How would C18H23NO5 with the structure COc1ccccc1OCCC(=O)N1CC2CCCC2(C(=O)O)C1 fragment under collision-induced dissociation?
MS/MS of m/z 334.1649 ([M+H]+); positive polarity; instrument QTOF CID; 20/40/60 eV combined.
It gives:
(77.0397 7) <C6H5+>
(81.0709 7) <C6H9+>
(91.0551 8) <C7H7+>
(93.0709 20) <C7H9+>
(110.0972 49) <C7H12N+>
(122.0370 6) <C7H6O2+>
(138.0920 12) <C8H12NO+>
(154.0867 18) <C8H12NO2+>
(156.1028 28) <C8H14NO2+>
(210.1132 78) <C11H16NO3+>
(288.1599 12) <C17H22NO3+>
(334.1654 100) <C18H24NO5+>
CCS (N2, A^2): 179.3
